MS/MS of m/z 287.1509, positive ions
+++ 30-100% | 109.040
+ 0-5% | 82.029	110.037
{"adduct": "[M+H]+", "candidate_formulas": "C7H20ClFN8O (+1.3 ppm), C15H18N4O2 (+2.3 ppm), C12H22ClF3N2 (+4.4 ppm), C10H19ClN8 (+5.3 ppm); 23 CHNOPSFCl formulas within 10 ppm", "formula": "C15H18N4O2", "fragments": "109.040 C5H5N2O+", "smiles": "Cn1cc(C(=O)N2CCN(c3cccc(O)c3)CC2)cn1", "instrument": "Bruker timsTOF Pro 2", "collision_energy": "40 eV", "ccs": "171.9"}
